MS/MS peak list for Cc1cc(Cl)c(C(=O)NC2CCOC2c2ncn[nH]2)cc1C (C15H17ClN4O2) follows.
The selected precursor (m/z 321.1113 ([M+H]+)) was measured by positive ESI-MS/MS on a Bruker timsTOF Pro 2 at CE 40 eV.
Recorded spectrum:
strong (>30%): 167.0266 [C9H8ClO+]
medium (5-30%): 103.0548 [C8H7+] 139.0318 [C8H8Cl+]
